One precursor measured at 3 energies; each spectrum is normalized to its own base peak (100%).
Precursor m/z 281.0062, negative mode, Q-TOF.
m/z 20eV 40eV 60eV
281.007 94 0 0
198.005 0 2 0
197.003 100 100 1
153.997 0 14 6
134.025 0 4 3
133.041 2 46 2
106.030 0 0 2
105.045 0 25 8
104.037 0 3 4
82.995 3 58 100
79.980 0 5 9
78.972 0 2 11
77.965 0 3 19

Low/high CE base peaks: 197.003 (C7H5N2O3S-) / 82.995 (C4H3S-).
1. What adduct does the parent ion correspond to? [M-H]-
2. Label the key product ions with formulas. 197.003 C7H5N2O3S-, 153.997 C6H4NO2S-, 82.995 C4H3S-, 78.972 HNO2S-, 77.965 NO2S-
3. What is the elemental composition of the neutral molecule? C11H10N2O3S2
4. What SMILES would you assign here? NS(=O)(=O)c1ccc(NC(=O)c2cccs2)cc1
5. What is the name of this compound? N-(4-sulfamoylphenyl)thiophene-2-carboxamide
